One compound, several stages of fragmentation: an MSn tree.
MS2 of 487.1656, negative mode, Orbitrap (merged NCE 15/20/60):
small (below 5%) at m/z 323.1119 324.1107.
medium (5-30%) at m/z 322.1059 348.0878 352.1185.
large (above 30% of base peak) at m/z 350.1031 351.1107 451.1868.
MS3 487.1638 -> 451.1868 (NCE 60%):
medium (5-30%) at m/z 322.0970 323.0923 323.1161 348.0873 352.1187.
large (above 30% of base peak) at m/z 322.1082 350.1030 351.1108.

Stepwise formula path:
C26H24ClN6O2- -(ClH)-> C26H23N6O2-
Fragmented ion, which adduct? [M+Cl]-
Predicted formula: C26H24N6O2
Translate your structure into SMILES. CC(C)NC(=O)COc1cccc(-c2nc(Nc3ccc4[nH]ncc4c3)c3ccccc3n2)c1
